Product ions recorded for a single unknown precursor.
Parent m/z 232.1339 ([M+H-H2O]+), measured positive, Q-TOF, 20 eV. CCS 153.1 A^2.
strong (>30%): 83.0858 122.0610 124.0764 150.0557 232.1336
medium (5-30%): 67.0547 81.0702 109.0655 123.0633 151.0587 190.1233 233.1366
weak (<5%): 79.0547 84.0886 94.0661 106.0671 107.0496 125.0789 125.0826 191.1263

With [M+H-H2O]+ as the ion type, we get M = 232.1339 + 17.0033 = 249.1372.
Of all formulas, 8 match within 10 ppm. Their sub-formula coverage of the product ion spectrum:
C7H19N7OS 0.0 ppm, 46%
C14H19NO3 +2.8 ppm, 87%
C9H20ClN5O +6.2 ppm, 64%
C8H20N5O2P +6.9 ppm, 62%
C7H16FN7O2 +9.0 ppm, 62%
The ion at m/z 124.0764 discriminates the candidates: C14H19NO3 gives C7H10NO+, while C9H20ClN5O offers no subformula.
Result: C14H19NO3 explains the most MS/MS signal at +2.8 ppm, RDBE 6.
MS2 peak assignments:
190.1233 C12H16NO+, loss of C2H2O
150.0557 C8H8NO2+, loss of C6H10
124.0764 C7H10NO+, loss of C7H8O
122.0610 C7H8NO+, loss of C7H10O
109.0655 C7H9O+, loss of C7H9NO
94.0661 C6H8N+, loss of C8H10O2
83.0858 C6H11+, loss of C8H7NO2
81.0702 C6H9+, loss of C8H9NO2
67.0547 C5H7+, loss of C9H11NO2
Rough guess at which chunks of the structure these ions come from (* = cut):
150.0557 *C(=O)Nc1cccc(C)c1O
124.0764 *Nc1cccc(C)c1O
122.0610 *Nc1cccc(C)c1O
109.0655 *c1cccc(C)c1O
Verdict: Cc1cccc(NC(=O)CC2(O)CCCC2)c1O (formula C14H19NO3).
